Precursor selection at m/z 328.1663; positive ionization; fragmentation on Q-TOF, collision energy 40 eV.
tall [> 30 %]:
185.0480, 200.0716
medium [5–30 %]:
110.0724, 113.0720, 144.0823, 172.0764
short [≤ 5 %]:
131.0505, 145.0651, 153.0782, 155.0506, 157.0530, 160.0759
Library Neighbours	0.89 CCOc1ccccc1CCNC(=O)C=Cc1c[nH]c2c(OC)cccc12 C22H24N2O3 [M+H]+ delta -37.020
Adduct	[M+H]+
Candidate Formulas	C12H27Cl2N5O (-0.7 ppm), C10H23ClFN7O2 (+1.4 ppm), C9H23FN7O3P (+1.9 ppm), C18H21N3O3 (+2.2 ppm), C10H26ClN7OS (-5.5 ppm); 36 CHNOPSFCl formulas within 10 ppm
Formula	C18H21N3O3
Smiles	COc1ccccc1-c1c[nH]cc1C(=O)N1CCN(C(C)=O)CC1
Name	1-{4-[4-(2-methoxyphenyl)-1H-pyrrole-3-carbonyl]piperazin-1-yl}ethan-1-one
